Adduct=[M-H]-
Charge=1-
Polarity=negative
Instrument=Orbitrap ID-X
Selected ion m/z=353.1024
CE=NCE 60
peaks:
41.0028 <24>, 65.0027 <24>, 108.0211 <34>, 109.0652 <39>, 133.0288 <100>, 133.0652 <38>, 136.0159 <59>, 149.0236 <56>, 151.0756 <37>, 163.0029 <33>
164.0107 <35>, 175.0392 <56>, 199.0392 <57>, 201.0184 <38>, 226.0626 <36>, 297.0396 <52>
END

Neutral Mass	354.1103
Precursor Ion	C20H17O6-
Fragments	297.0396 C16H9O6-; 199.0392 C12H7O3-; 175.0392 C10H7O3-; 149.0236 C8H5O3-; 133.0288 C8H5O2-
Neutral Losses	C4H8 (butene) to 297.0396
Formula	C20H18O6
Rdbe	12
Class	Phenylpropanoids and polyketides / Isoflavonoids
Np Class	Shikimates and Phenylpropanoids > Isoflavonoids > Isoflavones
Groups	phenol; benzene ring; prenyl
Smiles	CC(C)=CCc1c(O)cc(O)c2c(=O)c(-c3ccc(O)cc3O)coc12
Name	2,3-Dehydrokievitone
Reported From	Phaseolus vulgaris, Lupinus luteus and others
